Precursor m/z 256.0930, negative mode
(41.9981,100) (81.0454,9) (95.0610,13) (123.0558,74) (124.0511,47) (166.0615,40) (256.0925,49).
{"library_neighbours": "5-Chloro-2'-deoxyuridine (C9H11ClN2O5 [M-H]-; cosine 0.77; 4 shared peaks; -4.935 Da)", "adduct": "[M-H]-", "candidate_formulas": "C11H16FN3OS (+1.8 ppm), C10H18ClF2NO2 (+3.4 ppm), C10H15N3O5 (-3.5 ppm), C6H11F4N7 (-3.6 ppm), C9H18F2NO3P (+4.0 ppm); 8 CHNOPSFCl formulas within 5 ppm", "formula": "C10H15N3O5", "precursor_ion": "C10H14N3O5-", "fragments": "124.0511 C5H6N3O-; 123.0558 C6H7N2O-; 41.9981 CNO-", "neutral_losses": "C5H8O4 (an anhydropentose) to 124.0511", "smiles": "OC1C(O)C(CO)OC1n1cc(C)c(N)nc1=O", "name": "5-Methylcytidine", "instrument": "Orbitrap ID-X", "collision_energy": "NCE 20/30/60 merged"}
